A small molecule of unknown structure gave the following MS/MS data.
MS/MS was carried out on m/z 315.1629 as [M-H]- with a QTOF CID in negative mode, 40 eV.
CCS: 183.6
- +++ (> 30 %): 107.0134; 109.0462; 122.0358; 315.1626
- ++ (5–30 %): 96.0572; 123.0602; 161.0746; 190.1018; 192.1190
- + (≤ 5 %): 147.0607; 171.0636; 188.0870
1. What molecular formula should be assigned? C17H21FN4O
2. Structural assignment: c1(C2CCN(C(=O)Nc3ccnn3C)CC2)ccc(F)cc1C
